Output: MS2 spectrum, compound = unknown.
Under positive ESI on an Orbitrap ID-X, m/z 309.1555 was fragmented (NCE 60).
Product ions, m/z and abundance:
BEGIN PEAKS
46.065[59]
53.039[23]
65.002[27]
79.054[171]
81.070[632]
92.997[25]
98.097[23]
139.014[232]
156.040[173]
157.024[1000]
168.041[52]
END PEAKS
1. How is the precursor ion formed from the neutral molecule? [M+H]+
2. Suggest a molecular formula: C14H20N4O4
3. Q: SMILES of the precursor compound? CN(C)C(=O)C1(CNC(=O)c2cc(C(=O)O)[nH]n2)CCCC1
